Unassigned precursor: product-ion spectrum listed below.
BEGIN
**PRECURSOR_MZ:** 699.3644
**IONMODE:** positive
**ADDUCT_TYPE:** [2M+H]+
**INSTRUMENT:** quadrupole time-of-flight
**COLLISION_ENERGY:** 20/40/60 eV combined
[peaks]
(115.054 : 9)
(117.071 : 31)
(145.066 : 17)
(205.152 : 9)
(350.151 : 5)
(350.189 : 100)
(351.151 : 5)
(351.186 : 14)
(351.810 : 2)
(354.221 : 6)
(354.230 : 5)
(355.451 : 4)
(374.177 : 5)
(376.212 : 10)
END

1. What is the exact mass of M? 349.1790
2. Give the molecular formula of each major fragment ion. 145.066 C10H9O+, 117.071 C9H9+, 115.054 C9H7+
3. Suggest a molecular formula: C21H23N3O2
4. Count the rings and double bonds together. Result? 12
5. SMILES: O=C(NC1CCN(C(=O)C2(c3ccccc3)CC2)CC1)c1cccnc1
6. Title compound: N-[1-(1-phenylcyclopropanecarbonyl)piperidin-4-yl]pyridine-3-carboxamide
